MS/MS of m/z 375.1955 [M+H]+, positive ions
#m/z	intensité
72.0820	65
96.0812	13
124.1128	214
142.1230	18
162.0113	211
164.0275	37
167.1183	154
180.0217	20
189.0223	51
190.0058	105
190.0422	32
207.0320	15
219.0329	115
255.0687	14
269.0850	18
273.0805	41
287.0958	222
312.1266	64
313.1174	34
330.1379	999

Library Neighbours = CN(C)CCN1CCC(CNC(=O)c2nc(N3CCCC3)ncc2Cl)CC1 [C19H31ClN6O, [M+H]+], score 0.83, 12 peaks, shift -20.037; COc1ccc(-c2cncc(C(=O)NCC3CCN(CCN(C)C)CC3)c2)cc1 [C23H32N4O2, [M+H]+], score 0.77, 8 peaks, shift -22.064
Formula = C20H27ClN4O
Fragments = 330.1379 C18H21ClN3O+; 287.0958 C16H16ClN2O+; 124.1128 C8H14N+
Smiles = CN(C)CCN1CCC(CNC(=O)c2ccc3ccc(Cl)cc3n2)CC1
Instrument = Bruker timsTOF Pro 2
Collision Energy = 40 eV
Ccs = 195.6
